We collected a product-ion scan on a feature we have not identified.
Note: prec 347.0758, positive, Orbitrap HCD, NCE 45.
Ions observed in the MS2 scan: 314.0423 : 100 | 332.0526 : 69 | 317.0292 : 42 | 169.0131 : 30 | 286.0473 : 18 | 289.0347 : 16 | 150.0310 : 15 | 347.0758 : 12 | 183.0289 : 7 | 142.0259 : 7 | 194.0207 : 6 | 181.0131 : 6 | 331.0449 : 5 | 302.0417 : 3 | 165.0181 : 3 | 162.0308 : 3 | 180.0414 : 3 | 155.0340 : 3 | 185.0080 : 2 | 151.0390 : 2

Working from [M+H]+: M = 347.0758 - 1.0073 = 346.0685 Da.
Got 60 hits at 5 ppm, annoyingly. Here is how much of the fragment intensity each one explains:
C13H18F4O2S2 +0.3 ppm, 99%
C15H16F2O5S -0.4 ppm, 100%
C17H14O8 -1.0 ppm, 100%
C8H16F2N6O3S2 -2.4 ppm, 99%
C10H14N6O6S -3.0 ppm, 100%
Tied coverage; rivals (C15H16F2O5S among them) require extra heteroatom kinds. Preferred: C17H14O8, -1.0 ppm, RDBE 11.
Consistent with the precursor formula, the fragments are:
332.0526 C16H12O8+, loss of a methyl radical (CH3)
317.0292 C15H9O8+, loss of C2H6
314.0423 C16H10O7+, loss of CH5O
289.0347 C14H9O7+, loss of C3H6O
286.0473 C15H10O6+, loss of C2H5O2
Confirmed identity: Ganhuangenin, C17H14O8, COc1c(O)ccc(O)c1-c1cc(=O)c2c(O)cc(O)c(OC)c2o1
Biosynthesis-based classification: Shikimates and Phenylpropanoids > Flavonoids
Genus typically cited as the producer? Scutellaria
